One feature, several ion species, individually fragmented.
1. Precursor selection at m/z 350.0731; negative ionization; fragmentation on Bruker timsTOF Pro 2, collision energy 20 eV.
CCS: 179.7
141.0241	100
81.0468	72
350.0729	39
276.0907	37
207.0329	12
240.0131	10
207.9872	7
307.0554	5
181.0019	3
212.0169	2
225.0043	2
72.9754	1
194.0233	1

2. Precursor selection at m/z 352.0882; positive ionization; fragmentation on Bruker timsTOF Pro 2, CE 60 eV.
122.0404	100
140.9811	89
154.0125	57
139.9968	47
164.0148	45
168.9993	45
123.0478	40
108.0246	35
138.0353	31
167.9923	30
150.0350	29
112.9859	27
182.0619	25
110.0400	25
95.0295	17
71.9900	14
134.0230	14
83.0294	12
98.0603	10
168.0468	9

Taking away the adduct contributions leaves 351.0804 from 350.0731 as [M-H]-; 351.0809 from 352.0882 as [M+H]+.
1. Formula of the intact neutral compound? C14H14FN5O3S
2. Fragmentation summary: from the [M-H]- precursor, 240.0131 C10H7FNO3S-, 207.9872 C9H3FNO2S-, 141.0241 C4H5N4S-
3. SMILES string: C1CC1n1nnnc1SCC(=O)Nc1ccc(F)c(C(=O)OC)c1
